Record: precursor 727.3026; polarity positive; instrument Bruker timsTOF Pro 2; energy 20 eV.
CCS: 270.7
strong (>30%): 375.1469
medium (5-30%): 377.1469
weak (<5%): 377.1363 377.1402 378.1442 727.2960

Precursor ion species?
[2M+Na]+
Neutral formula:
C16H24N4O3S
